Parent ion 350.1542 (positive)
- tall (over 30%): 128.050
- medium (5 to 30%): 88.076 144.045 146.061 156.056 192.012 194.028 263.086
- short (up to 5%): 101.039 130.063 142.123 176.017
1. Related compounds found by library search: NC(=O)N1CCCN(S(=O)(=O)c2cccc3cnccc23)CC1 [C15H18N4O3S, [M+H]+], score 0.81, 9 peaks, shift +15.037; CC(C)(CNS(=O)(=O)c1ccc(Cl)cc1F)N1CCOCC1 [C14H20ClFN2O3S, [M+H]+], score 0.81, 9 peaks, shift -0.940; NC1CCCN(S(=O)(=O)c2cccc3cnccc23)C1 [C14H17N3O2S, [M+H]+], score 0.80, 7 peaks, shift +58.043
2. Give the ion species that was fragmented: [M+H]+
3. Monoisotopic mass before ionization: 349.1460
4. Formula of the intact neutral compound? C17H23N3O3S
5. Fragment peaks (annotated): 263.086 C13H15N2O2S+, 192.012 C9H6NO2S+, 128.050 C9H6N+
6. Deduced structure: C(NS(=O)(=O)c1cccc2cnccc12)C(C)(C)N1CCOCC1
7. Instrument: Bruker timsTOF Pro 2
8. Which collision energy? 40 eV
9. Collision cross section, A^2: 180.2
